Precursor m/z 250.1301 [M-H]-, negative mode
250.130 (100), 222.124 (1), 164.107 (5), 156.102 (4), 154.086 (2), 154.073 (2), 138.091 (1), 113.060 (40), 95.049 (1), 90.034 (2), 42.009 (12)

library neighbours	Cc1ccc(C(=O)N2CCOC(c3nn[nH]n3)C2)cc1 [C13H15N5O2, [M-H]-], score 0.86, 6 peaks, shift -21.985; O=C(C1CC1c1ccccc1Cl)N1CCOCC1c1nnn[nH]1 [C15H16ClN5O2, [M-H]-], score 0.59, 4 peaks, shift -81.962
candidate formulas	C11H25NOS2 (-1.5 ppm), C10H21NO6 (+1.9 ppm), C11H17N5O2 (-3.4 ppm); 4 CHNOPSFCl formulas within 5 ppm
formula	C11H17N5O2
smiles	CC1(C)CC1C(=O)N1CCOC(c2nn[nH]n2)C1
instrument	Orbitrap ID-X
collision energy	stepped or merged NCE 20/30/60
